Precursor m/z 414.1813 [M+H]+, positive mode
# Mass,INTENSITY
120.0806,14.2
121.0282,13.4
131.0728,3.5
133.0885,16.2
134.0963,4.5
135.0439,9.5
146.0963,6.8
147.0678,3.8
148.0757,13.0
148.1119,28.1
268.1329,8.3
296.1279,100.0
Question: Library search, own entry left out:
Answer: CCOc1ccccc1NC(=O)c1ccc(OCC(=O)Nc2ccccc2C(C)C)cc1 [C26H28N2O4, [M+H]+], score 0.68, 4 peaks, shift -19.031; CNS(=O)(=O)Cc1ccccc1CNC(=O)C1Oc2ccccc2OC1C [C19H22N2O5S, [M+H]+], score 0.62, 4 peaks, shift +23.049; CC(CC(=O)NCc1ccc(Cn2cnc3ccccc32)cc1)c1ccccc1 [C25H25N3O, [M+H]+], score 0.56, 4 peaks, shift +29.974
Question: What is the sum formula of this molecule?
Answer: C25H23N3O3
Question: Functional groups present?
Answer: amide, nitrile, benzene ring
Question: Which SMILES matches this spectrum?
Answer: CCc1cccc(C)c1NC(=O)COc1ccccc1C(=O)Nc1ccc(C#N)cc1
Question: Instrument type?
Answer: Orbitrap ID-X
Question: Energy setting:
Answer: NCE 15/20/60 merged
